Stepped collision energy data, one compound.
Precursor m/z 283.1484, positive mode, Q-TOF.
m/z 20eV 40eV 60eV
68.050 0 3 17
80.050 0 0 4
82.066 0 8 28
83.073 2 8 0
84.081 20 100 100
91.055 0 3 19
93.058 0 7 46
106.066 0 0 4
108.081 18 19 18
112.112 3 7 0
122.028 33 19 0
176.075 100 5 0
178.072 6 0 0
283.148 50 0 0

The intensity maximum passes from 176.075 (C7H14NO2S+) at low energy to 84.081 (C5H10N+) at high energy.
Q: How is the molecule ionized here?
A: [M+H]+
Q: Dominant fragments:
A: 176.075 C7H14NO2S+, 122.028 C3H8NO2S+, 108.081 C7H10N+, 93.058 C6H7N+, 91.055 C7H7+, 84.081 C5H10N+, 82.066 C5H8N+, 68.050 C4H6N+
Q: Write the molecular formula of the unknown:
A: C14H22N2O2S
Q: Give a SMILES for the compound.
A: C1CN(S(=O)(=O)CC)CCC1Nc1ccc(C)cc1
